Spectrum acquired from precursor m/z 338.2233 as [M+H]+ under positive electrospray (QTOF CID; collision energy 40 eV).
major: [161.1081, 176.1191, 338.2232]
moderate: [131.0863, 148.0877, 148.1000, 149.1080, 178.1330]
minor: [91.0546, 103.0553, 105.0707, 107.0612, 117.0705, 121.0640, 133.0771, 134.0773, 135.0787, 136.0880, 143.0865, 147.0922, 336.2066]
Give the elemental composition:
C21H27N3O
Write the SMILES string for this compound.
c1ccc(C2(NCc3ccc(N4CCCC4)nc3)CCOCC2)cc1
